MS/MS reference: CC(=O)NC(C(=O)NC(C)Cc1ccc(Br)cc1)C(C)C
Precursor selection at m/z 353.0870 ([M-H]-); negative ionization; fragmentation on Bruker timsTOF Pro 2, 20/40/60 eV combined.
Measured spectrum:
mz_array: [78.919, 157.099, 353.085, 115.088, 311.075, 168.965, 139.088]
intensity_array: [100.0, 93.9, 43.2, 19.1, 19.0, 8.3, 6.4]
label: ["Br-", "C7H13N2O2-", "C16H22BrN2O2-", "C5H11N2O-", "C14H20BrN2O-", "C7H6Br-", "C7H11N2O-"]
Collision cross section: 180.0
